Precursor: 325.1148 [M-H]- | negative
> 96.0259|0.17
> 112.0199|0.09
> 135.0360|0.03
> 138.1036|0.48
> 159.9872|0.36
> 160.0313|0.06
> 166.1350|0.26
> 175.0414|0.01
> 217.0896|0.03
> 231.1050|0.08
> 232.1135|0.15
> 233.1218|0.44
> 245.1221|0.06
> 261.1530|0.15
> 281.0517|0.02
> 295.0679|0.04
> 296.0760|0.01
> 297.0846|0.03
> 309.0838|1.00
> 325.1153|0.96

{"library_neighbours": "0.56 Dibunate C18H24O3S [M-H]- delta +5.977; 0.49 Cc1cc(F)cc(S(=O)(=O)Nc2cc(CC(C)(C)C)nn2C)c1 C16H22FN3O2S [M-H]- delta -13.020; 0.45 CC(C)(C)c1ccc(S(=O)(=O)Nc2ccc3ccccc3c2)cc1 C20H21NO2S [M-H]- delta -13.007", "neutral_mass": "326.1213", "formula": "C14H19FN4O2S", "groups": "sulfonamide; pyridine; pyrazole; aryl fluoride", "smiles": "CCn1nc(C(C)(C)C)cc1NS(=O)(=O)c1cncc(F)c1", "instrument": "Bruker timsTOF Pro 2", "collision_energy": "40 eV", "ccs": "175.1"}
